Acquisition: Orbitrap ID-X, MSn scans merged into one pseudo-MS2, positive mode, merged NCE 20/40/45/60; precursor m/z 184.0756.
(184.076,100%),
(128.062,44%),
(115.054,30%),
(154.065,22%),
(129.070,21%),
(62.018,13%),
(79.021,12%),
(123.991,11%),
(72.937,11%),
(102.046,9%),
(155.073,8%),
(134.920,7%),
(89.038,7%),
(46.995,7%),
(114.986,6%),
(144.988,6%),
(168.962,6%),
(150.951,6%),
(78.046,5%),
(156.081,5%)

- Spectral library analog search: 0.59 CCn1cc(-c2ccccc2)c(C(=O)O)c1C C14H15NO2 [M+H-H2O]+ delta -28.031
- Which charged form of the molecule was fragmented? [M+H-H2O]+
- Which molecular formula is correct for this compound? C12H11NO2
- Annotate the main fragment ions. 155.073 C11H9N+, 154.065 C11H8N+, 78.046 C6H6+
- Molecular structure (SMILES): Cn1ccc(C(=O)O)c1-c1ccccc1
